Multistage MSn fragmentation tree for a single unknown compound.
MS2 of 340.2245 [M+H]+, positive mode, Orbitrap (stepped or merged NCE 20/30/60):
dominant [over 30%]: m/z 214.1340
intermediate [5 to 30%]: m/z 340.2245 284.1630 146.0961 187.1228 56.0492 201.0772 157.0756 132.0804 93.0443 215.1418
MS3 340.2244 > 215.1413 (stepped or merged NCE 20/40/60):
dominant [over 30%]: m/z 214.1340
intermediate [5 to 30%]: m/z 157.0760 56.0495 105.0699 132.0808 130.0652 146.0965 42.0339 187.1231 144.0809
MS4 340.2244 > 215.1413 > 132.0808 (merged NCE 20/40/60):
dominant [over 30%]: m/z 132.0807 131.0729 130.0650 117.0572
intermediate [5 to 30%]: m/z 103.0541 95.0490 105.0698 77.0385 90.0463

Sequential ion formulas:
C18H26N7+ -(C5H9N4)-> C13H17N3+
- Formula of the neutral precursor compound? C18H25N7
- Any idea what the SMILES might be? C(Nc1cnn(-c2cc(C)ccc2C)c1C)c1nnnn1C(C)(C)C
